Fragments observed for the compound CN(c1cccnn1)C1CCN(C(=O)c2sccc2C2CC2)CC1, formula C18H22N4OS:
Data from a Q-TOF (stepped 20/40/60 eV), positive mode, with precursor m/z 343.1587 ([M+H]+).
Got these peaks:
77.040 0.05, 79.056 0.09, 110.072 0.05, 123.027 1.00, 151.022 0.68, 219.125 0.17, 234.095 0.06, 343.159 0.61
